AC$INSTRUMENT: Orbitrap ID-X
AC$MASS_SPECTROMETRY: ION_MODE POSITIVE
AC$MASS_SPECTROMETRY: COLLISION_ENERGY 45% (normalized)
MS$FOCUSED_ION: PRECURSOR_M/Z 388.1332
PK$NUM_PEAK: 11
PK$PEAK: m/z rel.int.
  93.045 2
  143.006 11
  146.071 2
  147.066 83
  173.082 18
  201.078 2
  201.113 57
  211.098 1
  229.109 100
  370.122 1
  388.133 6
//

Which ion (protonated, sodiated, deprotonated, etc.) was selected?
[M+H]+
Possible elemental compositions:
C27H17NO2 (0.0 ppm), C19H19ClFN5O (-0.8 ppm), C16H19F6NO3 (-2.6 ppm); 61 CHNOPSFCl formulas within 5 ppm
Determine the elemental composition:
C19H19ClFN5O
Sum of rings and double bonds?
12
Inferred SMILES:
O=C(NCc1ccc(F)c(Cl)c1)C1CCN(c2nnc3ccccn23)CC1
Any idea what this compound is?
N-[(3-CHLORO-4-FLUOROPHENYL)METHYL]-1-{[1,2,4]TRIAZOLO[4,3-A]PYRIDIN-3-YL}PIPERIDINE-4-CARBOXAMIDE
